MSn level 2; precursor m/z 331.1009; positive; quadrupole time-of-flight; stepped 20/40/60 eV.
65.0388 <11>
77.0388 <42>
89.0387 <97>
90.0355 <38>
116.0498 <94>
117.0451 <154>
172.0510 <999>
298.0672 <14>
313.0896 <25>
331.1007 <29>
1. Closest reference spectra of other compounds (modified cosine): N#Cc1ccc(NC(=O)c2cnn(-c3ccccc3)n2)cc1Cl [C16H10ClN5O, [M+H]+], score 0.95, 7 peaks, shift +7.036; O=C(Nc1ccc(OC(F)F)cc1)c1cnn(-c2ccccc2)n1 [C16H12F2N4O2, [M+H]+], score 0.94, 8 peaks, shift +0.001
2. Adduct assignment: [M+H]+
3. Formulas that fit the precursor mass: C16H12F2N4O2 (+2.4 ppm), C16H20F2OS2 (+3.8 ppm), C14H18O9 (-4.4 ppm), C11H18F3N2O4P (-6.1 ppm), C13H18F4O3S (+7.1 ppm); 77 CHNOPSFCl formulas within 10 ppm
4. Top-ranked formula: C16H12F2N4O2
5. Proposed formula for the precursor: C16H13F2N4O2+
6. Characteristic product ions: 77.0388 = phenyl
7. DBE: 12
8. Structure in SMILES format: COc1c(F)cc(NC(=O)c2cnn(-c3ccccc3)n2)cc1F
9. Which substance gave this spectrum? N-(3,5-difluoro-4-methoxyphenyl)-2-phenyl-2H-1,2,3-triazole-4-carboxamide
